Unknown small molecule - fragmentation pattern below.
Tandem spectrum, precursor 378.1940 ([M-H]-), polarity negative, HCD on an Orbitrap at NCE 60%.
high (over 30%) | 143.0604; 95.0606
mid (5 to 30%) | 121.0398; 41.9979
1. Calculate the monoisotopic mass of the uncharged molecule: 379.2008
2. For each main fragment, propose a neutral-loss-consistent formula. 41.9979 CNO-
3. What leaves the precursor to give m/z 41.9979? C20H24N4O
4. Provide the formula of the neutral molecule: C21H25N5O2
5. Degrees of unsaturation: 12
6. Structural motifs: amide, alcohol, benzene ring, imidazole, pyrazole
7. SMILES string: Cc1cc(CC(=O)NC2CC(Cn3ccnc3-c3ccccc3)CC2O)n[nH]1
